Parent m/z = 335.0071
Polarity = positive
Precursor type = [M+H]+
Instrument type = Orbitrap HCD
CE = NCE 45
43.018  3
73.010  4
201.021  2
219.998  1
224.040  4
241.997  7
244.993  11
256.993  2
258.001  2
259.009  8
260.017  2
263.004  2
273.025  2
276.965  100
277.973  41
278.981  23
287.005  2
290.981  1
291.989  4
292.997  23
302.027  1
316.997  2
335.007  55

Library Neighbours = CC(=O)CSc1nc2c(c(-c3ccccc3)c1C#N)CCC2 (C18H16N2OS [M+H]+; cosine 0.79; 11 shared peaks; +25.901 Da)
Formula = C15H11ClN2OS2
Groups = ketone, thioether, benzene ring, thiophene, pyrimidine, aryl chloride
Smiles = CC(=O)CSc1ncnc2scc(-c3ccc(Cl)cc3)c12
Name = 1-{[5-(4-chlorophenyl)thieno[2,3-d]pyrimidin-4-yl]sulfanyl}acetone
